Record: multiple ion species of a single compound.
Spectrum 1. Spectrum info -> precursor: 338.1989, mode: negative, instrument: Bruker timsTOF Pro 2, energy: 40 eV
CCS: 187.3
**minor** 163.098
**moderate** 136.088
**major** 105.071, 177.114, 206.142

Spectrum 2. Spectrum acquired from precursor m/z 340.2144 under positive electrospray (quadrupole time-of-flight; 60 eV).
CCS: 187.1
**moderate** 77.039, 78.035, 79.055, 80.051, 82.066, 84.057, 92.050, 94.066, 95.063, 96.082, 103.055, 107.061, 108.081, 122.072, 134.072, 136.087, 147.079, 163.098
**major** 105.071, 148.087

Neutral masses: 339.2062 from 338.1989 as [M-H]-, 339.2071 from 340.2144 as [M+H]+.
1. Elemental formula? C19H25N5O
2. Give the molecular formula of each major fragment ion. from the [M+H]+ precursor, 148.087 C8H10N3+; 136.087 C7H10N3+; 134.072 C7H8N3+; 105.071 C8H9+; 77.039 C6H5+
3. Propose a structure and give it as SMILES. Cc1nnc(C2CN(C)CC23CN(C(=O)Cc2ccccc2C)C3)[nH]1
